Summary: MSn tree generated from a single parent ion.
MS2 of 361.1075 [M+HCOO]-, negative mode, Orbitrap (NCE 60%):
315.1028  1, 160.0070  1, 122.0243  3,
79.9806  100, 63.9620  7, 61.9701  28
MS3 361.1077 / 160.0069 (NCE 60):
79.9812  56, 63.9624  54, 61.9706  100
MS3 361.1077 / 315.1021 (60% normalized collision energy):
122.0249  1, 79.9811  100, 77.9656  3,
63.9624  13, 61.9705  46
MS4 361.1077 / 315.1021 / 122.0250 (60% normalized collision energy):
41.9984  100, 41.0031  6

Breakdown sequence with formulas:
C14H21N2O7S-, minus C9H15NO4 gives C5H6NO3S-
C14H21N2O7S-, minus CH2O2 gives C13H19N2O5S-, minus C7H15NO3S gives C6H4NO2-
- Assigned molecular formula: C13H20N2O5S
- Proposed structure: CCC1(NC(=O)c2cc(S(N)(=O)=O)c(C)o2)CCOCC1
